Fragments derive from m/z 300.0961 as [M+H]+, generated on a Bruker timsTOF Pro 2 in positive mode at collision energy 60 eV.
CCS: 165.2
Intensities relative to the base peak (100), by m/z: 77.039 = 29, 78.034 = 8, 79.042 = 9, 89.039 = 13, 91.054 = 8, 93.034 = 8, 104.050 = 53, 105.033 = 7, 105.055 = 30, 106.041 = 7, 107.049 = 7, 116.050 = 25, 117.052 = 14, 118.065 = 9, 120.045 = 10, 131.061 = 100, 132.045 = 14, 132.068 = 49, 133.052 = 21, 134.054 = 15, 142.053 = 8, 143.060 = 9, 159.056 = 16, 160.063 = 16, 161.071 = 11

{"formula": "C13H12F3N3O2", "name": "2-[4-(1H-pyrazol-1-yl)phenoxy]-N-(2,2,2-trifluoroethyl)acetamide", "smiles": "O=C(COc1ccc(-n2cccn2)cc1)NCC(F)(F)F"}
